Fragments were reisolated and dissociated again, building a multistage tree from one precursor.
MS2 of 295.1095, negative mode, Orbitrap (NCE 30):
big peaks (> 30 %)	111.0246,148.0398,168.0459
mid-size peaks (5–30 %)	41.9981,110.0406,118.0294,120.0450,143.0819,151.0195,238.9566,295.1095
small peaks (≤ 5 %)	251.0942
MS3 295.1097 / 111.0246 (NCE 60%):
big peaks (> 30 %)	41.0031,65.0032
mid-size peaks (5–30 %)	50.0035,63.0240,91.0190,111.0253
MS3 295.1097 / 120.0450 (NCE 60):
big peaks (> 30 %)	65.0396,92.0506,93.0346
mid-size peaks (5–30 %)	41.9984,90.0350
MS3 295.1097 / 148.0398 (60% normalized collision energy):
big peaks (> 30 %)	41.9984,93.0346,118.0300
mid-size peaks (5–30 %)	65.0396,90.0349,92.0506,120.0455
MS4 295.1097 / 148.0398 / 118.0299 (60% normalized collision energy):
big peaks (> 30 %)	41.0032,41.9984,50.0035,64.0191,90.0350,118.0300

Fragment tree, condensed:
C14H16FN2O4-, minus C8H12N2O3 gives C6H4FO-
C14H16FN2O4-, minus C7H10FNO3 gives C7H6NO-
C14H16FN2O4-, minus C6H10FNO2 gives C8H6NO2-, minus CH2O gives C7H4NO-
ADDUCT: [M-H]-
FORMULA: C14H17FN2O4
SMILES: NC(=O)C1(O)CCN(C(=O)COc2ccccc2F)CC1
